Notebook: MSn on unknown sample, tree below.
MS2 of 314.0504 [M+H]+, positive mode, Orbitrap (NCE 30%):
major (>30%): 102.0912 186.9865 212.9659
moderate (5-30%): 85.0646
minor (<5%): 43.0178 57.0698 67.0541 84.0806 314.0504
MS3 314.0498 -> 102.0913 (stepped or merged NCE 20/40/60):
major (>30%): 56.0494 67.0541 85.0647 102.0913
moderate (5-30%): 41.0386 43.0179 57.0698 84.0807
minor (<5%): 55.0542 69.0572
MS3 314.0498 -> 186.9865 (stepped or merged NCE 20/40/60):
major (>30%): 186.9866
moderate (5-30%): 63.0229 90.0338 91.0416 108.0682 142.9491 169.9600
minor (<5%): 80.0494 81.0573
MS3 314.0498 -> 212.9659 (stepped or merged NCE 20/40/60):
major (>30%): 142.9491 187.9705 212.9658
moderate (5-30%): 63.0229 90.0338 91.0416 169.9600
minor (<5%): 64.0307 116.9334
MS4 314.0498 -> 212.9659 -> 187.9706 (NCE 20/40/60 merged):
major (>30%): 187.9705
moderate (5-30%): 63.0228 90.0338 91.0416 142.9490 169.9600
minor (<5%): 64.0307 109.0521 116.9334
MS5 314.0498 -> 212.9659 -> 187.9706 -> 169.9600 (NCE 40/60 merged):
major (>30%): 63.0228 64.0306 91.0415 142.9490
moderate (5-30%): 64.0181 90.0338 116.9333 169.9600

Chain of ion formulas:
C12H17BrN3O2+ -(C7H5BrN2O)-> C5H12NO+
C12H17BrN3O2+ -(C6H9NO2)-> C6H8BrN2+
C12H17BrN3O2+ -(C5H11NO)-> C7H6BrN2O+
State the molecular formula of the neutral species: C12H16BrN3O2
Propose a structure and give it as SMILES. Cc1nc(NC(=O)NCC2CCCO2)ccc1Br
